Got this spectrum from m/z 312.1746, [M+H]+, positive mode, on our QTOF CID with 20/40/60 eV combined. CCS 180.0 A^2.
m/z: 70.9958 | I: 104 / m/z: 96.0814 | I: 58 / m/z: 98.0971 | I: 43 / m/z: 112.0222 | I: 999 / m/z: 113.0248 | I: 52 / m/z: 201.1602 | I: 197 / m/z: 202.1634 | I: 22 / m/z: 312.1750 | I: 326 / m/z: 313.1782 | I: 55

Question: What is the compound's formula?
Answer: C15H25N3O2S
Question: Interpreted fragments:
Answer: 201.1602 C10H21N2O2+; 112.0222 C5H6NS+; 98.0971 C6H12N+; 96.0814 C6H10N+
Question: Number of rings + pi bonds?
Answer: 5
Question: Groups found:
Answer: amide; tertiary amine; piperidine; thiazole
Question: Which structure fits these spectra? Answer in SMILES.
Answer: CCOCC(=O)NC1CCN(Cc2cnc(C)s2)CC1C
